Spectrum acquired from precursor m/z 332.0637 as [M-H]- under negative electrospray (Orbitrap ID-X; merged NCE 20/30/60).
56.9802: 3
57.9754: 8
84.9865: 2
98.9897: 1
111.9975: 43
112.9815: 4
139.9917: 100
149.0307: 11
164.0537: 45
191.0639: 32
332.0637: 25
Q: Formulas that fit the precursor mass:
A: C11H11ClF3N7 (-2.0 ppm), C14H15N5OS2 (-2.5 ppm), C9H15F3N3O5P (+2.5 ppm); 41 CHNOPSFCl formulas within 5 ppm
Q: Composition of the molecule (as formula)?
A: C14H15N5OS2
Q: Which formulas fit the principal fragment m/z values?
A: 164.0537 C9H10NS-, 139.9917 C4H2N3OS-, 111.9975 C3H2N3S-
Q: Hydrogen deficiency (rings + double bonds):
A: 10
Q: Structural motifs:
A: amide; nitrile; thioether; thiophene
Q: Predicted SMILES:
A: CC1CCc2c(sc(NC(=O)CSc3ncn[nH]3)c2C#N)C1
